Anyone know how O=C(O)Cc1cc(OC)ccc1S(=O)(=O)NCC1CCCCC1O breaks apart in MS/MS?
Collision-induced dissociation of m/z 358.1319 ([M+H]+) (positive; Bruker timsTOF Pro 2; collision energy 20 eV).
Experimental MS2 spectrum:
358.132 103
340.122 167
322.111 230
258.043 101
246.044 93
229.017 701
228.033 549
213.022 38
201.022 382
112.113 76
110.097 34
95.086 999
